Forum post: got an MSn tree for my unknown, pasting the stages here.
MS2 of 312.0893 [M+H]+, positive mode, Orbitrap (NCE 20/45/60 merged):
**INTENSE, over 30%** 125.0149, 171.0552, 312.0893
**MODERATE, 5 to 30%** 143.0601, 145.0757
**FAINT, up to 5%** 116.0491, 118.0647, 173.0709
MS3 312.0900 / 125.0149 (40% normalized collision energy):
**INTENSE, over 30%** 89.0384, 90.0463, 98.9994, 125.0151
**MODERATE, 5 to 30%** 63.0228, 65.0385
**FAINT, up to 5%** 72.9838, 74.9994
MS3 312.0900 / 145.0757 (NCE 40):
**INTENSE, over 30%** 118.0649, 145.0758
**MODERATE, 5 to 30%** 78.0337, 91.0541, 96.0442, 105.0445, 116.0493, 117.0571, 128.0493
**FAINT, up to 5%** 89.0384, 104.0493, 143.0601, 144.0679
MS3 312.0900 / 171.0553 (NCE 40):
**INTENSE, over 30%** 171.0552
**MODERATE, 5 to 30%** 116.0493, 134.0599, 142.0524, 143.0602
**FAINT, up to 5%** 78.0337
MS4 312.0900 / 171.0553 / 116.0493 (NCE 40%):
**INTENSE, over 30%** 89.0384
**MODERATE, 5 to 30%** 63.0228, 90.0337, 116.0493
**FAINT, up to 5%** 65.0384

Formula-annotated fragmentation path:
C17H15ClN3O+, minus C10H9N3O gives C7H6Cl+
C17H15ClN3O+, minus C8H6ClNO gives C9H9N2+
C17H15ClN3O+, minus C7H8ClN gives C10H7N2O+, minus C2HNO gives C8H6N+
formula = C17H14ClN3O
smiles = c1ccc(C(=O)NCc2cccc(Cl)c2)n1-c1cccnc1
name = N-[(3-CHLOROPHENYL)METHYL]-1-(PYRIDIN-3-YL)-1H-PYRROLE-2-CARBOXAMIDE
